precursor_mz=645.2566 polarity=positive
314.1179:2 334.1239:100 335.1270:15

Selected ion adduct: [2M+Na]+
neutral_monoisotopic_mass: 311.1333
Predicted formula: C16H19F2NO3
MS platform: Bruker timsTOF Pro 2
Which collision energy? 40 eV
Collision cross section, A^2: 248.7
